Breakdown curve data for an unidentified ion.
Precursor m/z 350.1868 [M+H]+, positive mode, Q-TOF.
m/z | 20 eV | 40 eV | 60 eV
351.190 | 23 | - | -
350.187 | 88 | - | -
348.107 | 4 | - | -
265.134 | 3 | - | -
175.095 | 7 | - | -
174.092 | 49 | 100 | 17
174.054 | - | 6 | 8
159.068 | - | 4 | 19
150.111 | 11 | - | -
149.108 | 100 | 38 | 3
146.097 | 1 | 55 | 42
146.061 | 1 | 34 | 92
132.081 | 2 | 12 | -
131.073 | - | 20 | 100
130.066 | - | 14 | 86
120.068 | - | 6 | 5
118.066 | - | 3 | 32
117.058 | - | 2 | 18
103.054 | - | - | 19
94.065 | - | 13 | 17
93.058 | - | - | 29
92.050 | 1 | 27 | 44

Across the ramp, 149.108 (C9H13N2+) is the base peak at the low end and 131.073 (C9H9N+) at the high end.
- Fragmentation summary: 174.092 C11H12NO+, 159.068 C10H9NO+, 149.108 C9H13N2+, 146.097 C10H12N+, 146.061 C9H8NO+, 132.081 C9H10N+, 131.073 C9H9N+, 130.066 C9H8N+
- Chemical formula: C21H23N3O2
- 2D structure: CCOc1cccc2[nH]cc(CC(=O)N(Cc3cccnc3)C3CC3)c12
